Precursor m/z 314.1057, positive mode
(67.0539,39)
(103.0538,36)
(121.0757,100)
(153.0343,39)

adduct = [M+H]+
formula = C14H19NO5S
fragments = 103.0538 C8H7+, 67.0539 C5H7+
smiles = O=C(O)c1ccc(CCNS(=O)(=O)CC2CCCO2)cc1
instrument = Orbitrap ID-X
collision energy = NCE 60
